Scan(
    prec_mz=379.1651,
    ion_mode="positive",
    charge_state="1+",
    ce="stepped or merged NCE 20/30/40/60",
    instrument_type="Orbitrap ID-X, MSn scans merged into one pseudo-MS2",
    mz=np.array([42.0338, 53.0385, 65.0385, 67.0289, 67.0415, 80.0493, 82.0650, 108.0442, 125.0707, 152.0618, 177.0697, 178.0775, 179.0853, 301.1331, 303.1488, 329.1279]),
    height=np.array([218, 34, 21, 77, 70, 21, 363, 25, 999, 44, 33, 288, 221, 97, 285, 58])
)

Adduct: [M+H]+
Candidate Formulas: C22H22N2O4 (-0.4 ppm), C12H28F2N4O3S2 (+1.9 ppm), C10H25F3N8S2 (-4.6 ppm); 49 CHNOPSFCl formulas within 5 ppm
Formula: C22H22N2O4
Class: Diphenylmethanes
Smiles: COC(c1ccccc1)(c1ccccc1)C(Oc1nc(C)cc(C)n1)C(=O)O
Name: Ambrisentan
